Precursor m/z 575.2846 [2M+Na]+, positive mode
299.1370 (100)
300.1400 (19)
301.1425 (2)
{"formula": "C15H20N2O3", "fragments": "299.1370 C15H20N2NaO3+", "instrument": "Bruker timsTOF Pro 2", "collision_energy": "20 eV", "ccs": "240.4"}
